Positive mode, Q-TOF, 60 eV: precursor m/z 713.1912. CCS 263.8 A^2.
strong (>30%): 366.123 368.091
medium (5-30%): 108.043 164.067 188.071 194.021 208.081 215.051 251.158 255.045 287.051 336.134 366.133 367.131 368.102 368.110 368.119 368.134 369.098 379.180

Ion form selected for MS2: [2M+Na]+. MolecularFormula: C18H16FNO5. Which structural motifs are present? carboxylic acid, amide, benzene ring, morpholine, aryl fluoride. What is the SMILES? O=C(O)C1COCCN1C(=O)c1ccc(Oc2cccc(F)c2)cc1.
